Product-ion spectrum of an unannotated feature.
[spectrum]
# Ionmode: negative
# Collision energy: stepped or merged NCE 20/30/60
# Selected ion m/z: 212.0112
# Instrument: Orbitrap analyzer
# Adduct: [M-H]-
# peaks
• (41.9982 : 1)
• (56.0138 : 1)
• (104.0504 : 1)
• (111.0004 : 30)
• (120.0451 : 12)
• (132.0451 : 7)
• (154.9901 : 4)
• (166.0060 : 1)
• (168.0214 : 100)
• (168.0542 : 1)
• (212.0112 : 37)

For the [M-H]- case the neutral comes to 212.0112 + 1.0073 = 213.0185 Da.
Taking C9H8ClNO3 from the 7 candidates at 5 ppm (-3.7 ppm error, RDBE 6).
Key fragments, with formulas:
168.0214 C8H7ClNO-, loss of carbon dioxide (CO2)
132.0451 C8H6NO-, loss of CHClO2
120.0451 C7H6NO-, loss of C2HClO2
111.0004 C6H4Cl-, loss of C3H3NO3
Each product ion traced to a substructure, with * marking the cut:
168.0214 *CNC(=O)c1ccc(Cl)cc1
132.0451 *CNC(=O)c1ccc(*)cc1
120.0451 *NC(=O)c1ccc(*)cc1
111.0004 *c1ccc(Cl)cc1
Match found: C9H8ClNO3 / C(=O)(O)CNC(=O)c1ccc(Cl)cc1
Classification: Organic acids and derivatives > Carboxylic acids and derivatives
